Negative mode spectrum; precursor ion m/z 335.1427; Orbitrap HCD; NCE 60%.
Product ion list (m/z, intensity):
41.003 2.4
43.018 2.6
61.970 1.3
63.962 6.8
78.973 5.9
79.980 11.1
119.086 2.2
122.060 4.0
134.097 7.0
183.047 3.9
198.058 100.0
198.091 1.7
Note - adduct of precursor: [M-H]-
Composition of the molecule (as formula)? C17H24N2O3S
List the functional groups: alcohol; sulfonamide; benzene ring
Predicted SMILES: c1c(C)c(C)cc(S(=O)(=O)NCCC(O)c2cccn2C)c1C
